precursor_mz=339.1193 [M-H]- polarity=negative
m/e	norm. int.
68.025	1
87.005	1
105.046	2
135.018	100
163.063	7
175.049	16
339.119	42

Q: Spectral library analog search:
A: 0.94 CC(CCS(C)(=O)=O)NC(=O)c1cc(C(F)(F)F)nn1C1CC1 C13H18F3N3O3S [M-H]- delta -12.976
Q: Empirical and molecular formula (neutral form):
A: C14H15F3N6O
Q: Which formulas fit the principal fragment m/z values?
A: 175.049 C7H6F3N2-, 163.063 C7H7N4O-, 135.018 C4H2F3N2-
Q: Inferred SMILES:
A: O=C(NCC1(n2cncn2)CC1)c1cc(C(F)(F)F)nn1C1CC1
Q: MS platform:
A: Bruker timsTOF Pro 2
Q: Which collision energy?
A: 20/40/60 eV combined
Q: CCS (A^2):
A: 177.1
